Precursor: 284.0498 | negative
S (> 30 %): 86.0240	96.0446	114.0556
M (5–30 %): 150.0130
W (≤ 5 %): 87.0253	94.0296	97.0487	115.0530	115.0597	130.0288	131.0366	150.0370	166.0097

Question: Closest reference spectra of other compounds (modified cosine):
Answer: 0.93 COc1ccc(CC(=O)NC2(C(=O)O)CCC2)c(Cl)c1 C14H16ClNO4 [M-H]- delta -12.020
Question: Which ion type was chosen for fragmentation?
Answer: [M-H]-
Question: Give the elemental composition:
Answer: C13H13ClFNO3
Question: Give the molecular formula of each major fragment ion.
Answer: 114.0556 C5H8NO2-, 96.0446 C5H6NO-, 86.0240 C3H4NO2-
Question: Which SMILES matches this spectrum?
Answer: O=C(Cc1c(F)cccc1Cl)NC1(C(=O)O)CCC1
Question: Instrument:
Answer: Bruker timsTOF Pro 2
Question: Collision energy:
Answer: 60 eV
Question: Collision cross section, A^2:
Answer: 165.9
